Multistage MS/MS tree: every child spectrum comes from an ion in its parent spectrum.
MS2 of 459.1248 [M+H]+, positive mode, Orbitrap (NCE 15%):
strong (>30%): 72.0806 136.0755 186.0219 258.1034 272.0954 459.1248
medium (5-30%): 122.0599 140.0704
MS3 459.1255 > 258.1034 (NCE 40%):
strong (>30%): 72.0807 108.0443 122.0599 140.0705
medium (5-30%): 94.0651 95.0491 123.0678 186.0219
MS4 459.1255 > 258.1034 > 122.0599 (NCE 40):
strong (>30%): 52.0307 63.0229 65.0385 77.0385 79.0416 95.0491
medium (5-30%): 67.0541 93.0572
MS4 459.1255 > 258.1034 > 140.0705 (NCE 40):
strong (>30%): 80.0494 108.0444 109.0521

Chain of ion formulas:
C19H27N2O7S2+ -(C8H9O4S)-> C11H18N2O3S+ -(C4H10NO2S)-> C7H8NO+
Question: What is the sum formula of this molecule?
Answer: C19H26N2O7S2
Question: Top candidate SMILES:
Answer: O=S(=O)(Nc1cc(S(=O)(=O)N(CC)CC)ccc1OC)c1cc(OC)ccc1OC
